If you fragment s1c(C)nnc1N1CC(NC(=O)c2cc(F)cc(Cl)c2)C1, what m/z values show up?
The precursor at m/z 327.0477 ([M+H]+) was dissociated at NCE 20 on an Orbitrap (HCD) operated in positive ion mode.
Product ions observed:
SHORT	156.9852 [C7H3ClFO+], 212.0273 [C10H8ClFNO+]
MEDIUM	154.0431 [C6H8N3S+]
TALL	327.0475 [C13H13ClFN4OS+]
